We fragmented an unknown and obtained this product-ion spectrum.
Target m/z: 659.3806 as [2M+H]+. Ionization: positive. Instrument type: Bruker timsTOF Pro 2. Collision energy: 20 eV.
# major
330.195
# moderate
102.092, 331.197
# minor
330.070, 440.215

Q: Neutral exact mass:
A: 329.1852
Q: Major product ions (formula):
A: 102.092 C5H12NO+
Q: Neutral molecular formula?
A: C17H23N5O2
Q: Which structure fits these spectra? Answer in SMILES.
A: N#Cc1ccc(N2CCC(NC(=O)N3CCCC(O)C3)CC2)nc1
